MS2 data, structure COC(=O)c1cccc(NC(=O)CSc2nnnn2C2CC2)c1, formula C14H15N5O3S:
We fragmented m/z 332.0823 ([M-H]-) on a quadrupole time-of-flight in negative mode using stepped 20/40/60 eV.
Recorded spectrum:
81.0447 36
130.0303 3 C8H4NO-
141.0235 100 C4H5N4S-
189.0423 7
207.0118 4 C10H7O3S-
222.0230 4 C10H8NO3S-
258.0991 24
289.0651 4
332.0813 18 C14H14N5O3S-
